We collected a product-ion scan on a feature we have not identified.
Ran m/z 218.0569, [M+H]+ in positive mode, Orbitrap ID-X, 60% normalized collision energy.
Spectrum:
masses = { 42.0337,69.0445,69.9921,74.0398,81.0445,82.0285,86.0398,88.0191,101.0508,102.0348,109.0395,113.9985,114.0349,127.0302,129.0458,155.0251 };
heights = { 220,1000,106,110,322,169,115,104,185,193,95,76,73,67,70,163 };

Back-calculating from [M+H]+, 218.0569 - 1.0073 yields a neutral mass of 217.0496 Da.
Exam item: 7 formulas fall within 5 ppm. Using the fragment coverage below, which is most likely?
C5H10F3N3OS -0.2 ppm, 63%
C7H8FN3O4 -1.2 ppm, 100%
C8H12NO4P -3.6 ppm, 16%
C10H7N3O3 +4.1 ppm, 62%
The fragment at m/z 155.0251 argues against C5H10F3N3OS, since only C7H8FN3O4 gives a fit, namely C6H4FN2O2+.
Note: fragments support C7H8FN3O4 best. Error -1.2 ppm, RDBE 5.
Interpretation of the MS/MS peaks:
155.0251 C6H4FN2O2+, loss of CH5NO2
129.0458 C5H6FN2O+, loss of C2H3NO3
127.0302 C5H4FN2O+, loss of C2H5NO3
113.9985 C4HFNO2+, loss of C3H8N2O2
109.0395 C5H5N2O+, loss of C2H4FNO3
101.0508 C4H6FN2+, loss of C3H3NO4
81.0445 C4H5N2+, loss of C3H4FNO4
69.0445 C3H5N2+, loss of C4H4FNO4
42.0337 C2H4N+, loss of C5H5FN2O4
Interpreted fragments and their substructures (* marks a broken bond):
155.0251 *C(*)Cn1cc(F)c(=O)[nH]c1=O
What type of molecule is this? Carboxylic acids and derivatives / Amino acids, peptides, and analogues
Best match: (S)-(-)-5-fluorowillardiine (C7H8FN3O4), SMILES NC(Cn1cc(F)c(=O)[nH]c1=O)C(=O)O
